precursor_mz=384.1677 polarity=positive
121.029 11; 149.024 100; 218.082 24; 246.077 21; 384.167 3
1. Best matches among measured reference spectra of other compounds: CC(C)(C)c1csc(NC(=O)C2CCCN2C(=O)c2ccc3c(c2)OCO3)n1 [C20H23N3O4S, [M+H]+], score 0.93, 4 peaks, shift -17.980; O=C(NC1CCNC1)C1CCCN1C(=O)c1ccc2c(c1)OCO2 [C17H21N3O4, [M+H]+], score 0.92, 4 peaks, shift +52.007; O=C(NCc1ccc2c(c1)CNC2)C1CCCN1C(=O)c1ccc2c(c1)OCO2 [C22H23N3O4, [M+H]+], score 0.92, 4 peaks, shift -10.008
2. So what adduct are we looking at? [M+H]+
3. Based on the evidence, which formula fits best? C19H21N5O4
4. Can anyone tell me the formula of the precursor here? C19H22N5O4+
5. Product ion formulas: 246.077 C14H8N5+; 218.082 C12H12NO3+; 149.024 C8H5O3+; 121.029 C7H5O2+
6. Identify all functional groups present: amide, benzene ring, pyrrolidine
7. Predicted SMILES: Cc1nc2n(n1)CCN(C(=O)C1CCCN1C(=O)c1ccc3c(c1)OCO3)C2
8. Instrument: Bruker timsTOF Pro 2
9. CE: stepped 20/40/60 eV
10. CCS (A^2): 187.2
